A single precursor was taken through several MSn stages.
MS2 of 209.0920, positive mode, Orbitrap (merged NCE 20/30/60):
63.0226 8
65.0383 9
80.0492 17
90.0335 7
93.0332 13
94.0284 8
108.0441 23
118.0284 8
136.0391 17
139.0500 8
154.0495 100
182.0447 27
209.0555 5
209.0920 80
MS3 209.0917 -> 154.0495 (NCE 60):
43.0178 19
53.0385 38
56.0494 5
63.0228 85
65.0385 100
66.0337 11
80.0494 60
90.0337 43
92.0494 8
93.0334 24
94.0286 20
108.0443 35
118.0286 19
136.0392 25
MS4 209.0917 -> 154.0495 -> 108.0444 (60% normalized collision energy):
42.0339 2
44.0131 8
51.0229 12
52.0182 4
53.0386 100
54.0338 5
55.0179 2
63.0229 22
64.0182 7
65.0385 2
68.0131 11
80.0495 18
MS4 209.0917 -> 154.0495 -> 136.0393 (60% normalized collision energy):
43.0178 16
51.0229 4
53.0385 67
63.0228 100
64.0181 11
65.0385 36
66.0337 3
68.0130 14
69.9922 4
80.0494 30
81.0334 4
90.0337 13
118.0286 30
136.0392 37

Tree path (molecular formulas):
C10H13N2O3+ -(C3H5N)-> C7H8NO3+ -(CH2O2)-> C6H6NO+
C10H13N2O3+ -(C3H5N)-> C7H8NO3+ -(H2O)-> C7H6NO2+
{"adduct": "[M+H]+", "formula": "C10H12N2O3", "name": "6-(dimethylcarbamoyl)-2-methylpyridine-3-carboxylic acid", "smiles": "Cc1nc(C(=O)N(C)C)ccc1C(=O)O"}
